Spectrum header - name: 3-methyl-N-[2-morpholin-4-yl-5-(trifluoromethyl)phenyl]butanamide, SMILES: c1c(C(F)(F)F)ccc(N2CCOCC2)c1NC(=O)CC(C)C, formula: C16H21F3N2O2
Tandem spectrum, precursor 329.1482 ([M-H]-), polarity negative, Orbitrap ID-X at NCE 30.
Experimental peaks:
245.0913 100 C11H12F3N2O-
329.1495 85 C16H20F3N2O2-
213.0649 60 C10H8F3N2-
101.0608 53
199.0493 46 C9H6F3N2-
176.0330 31
185.0334 29 C8H4F3N2-
260.0910 27
217.0963 16 C10H12F3N2-
215.0437 10 C9H6F3N2O-
227.0804 9 C11H10F3N2-
201.0657 9 C9H8F3N2-
